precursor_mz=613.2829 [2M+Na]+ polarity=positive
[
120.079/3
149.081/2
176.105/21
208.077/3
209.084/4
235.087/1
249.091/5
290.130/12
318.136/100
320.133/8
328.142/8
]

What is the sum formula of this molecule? C13H21N5OS
Ion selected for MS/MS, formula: C26H42N10NaO2S2+
What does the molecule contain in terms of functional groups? amide; thioether
Structure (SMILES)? C=CCn1nnnc1SC(C)C(=O)N1CCCCCC1
Instrument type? Bruker timsTOF Pro 2
Energy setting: 20/40/60 eV combined
CCS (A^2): 242.1
